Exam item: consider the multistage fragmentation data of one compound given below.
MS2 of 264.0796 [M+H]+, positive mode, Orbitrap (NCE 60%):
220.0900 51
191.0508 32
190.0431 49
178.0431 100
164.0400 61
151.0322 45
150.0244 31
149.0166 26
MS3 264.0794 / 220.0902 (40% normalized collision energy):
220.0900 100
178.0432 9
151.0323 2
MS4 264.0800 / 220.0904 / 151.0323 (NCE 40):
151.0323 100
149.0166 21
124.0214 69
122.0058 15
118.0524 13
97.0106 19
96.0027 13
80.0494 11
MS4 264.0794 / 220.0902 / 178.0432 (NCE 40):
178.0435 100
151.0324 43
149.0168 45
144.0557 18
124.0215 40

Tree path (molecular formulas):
C12H14N3O2S+, minus CO2 gives C11H14N3S+, minus C4H7N gives C7H7N2S+
C12H14N3O2S+, minus CO2 gives C11H14N3S+, minus C3H6 gives C8H8N3S+
Formula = C12H13N3O2S
Smiles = c12cc(C)sc1ncnc2N1CCCC1C(=O)O
